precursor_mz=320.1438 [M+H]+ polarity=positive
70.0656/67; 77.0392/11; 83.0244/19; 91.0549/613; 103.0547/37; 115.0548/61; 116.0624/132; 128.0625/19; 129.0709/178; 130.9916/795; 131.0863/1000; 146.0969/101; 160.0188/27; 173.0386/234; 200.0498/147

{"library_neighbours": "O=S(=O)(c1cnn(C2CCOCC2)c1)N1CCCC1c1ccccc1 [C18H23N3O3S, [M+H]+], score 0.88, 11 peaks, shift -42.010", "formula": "C16H21N3O2S", "diagnostic_ions": "91.0549 = benzyl/tropylium; 70.0656 = pyrrolinium (proline/pyrrolidine immonium)", "groups": "sulfonamide, benzene ring, pyrrolidine, pyrazole", "smiles": "S(=O)(=O)(c1cnn(C(C)C)c1)N1CCCC1c1ccccc1", "instrument": "Bruker timsTOF Pro 2", "collision_energy": "40 eV", "ccs": "171.0"}
